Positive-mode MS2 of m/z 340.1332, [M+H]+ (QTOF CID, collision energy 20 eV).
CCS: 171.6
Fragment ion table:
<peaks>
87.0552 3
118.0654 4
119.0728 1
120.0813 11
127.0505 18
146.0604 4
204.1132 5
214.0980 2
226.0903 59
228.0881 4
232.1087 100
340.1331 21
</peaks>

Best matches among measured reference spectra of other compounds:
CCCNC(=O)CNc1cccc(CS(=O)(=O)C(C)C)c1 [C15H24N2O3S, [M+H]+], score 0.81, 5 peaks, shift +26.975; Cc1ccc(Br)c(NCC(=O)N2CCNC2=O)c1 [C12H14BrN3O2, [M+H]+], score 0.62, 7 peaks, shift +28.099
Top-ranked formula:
C15H21N3O4S
Give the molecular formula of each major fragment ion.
232.1087 C12H14N3O2+, 226.0903 C11H16NO2S+, 204.1132 C11H14N3O+, 146.0604 C9H8NO+, 127.0505 C5H7N2O2+, 120.0813 C8H10N+, 118.0654 C8H8N+, 87.0552 C3H7N2O+
Groups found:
amide, imide, sulfone, aniline nitrogen, urea, benzene ring
SMILES:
C(Nc1cccc(CS(=O)(=O)C(C)C)c1)C(=O)N1CCNC1=O
What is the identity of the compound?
1-[2-({3-[(propane-2-sulfonyl)methyl]phenyl}amino)acetyl]imidazolidin-2-one
